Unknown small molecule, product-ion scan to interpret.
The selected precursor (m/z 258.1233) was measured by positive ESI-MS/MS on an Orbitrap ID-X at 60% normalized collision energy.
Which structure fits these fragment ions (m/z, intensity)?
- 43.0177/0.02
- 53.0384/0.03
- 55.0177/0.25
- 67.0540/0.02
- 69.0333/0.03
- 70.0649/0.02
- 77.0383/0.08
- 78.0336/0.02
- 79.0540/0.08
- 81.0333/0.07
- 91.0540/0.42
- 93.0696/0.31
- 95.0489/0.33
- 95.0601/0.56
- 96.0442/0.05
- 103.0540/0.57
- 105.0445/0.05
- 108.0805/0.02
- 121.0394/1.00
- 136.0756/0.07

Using [M+H]+, the arithmetic 258.1233 - 1.0073 gives 257.1160 Da for M.
For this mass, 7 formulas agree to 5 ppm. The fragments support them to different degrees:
C14H15N3O2 -1.6 ppm, 100%
C9H16ClN7 +1.8 ppm, 56%
C6H17ClFN7O -2.7 ppm, 36%
C7H15N9S -4.2 ppm, 40%
C7H12FN9O +4.4 ppm, 100%
Fragment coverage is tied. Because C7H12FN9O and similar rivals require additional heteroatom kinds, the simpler C14H15N3O2 is chosen (-1.6 ppm; RDBE 9).
Peak-by-peak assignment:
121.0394 C6H5N2O+, loss of C8H11NO
103.0540 C8H7+, loss of C6H9N3O2
95.0601 C5H7N2+, loss of C9H9NO2
95.0489 C6H7O+, loss of C8H9N3O
93.0696 C7H9+, loss of C7H7N3O2
91.0540 C7H7+, loss of C7H9N3O2
79.0540 C6H7+, loss of C8H9N3O2
77.0383 C6H5+, loss of C8H11N3O2
55.0177 C3H3O+, loss of C11H13N3O
Pieces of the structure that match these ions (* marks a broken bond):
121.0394 *C(=O)Nc1ccncc1
95.0601 *Nc1ccncc1
95.0489 *CC(*)c1ccco1
The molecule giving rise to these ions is O=C(Nc1ccncc1)N1CCCC1c1ccco1 (C14H15N3O2).
